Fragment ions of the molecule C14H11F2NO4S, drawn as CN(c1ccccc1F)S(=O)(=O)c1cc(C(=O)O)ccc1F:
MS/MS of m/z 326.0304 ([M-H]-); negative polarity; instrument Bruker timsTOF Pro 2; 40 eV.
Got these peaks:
Peak	Peak m/z	int %
1	124.0572	100
2	94.0232	51
3	157.9844	14
4	110.0179	5
5	198.0722	4
6	95.0305	4
Ion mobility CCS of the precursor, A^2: 169.3
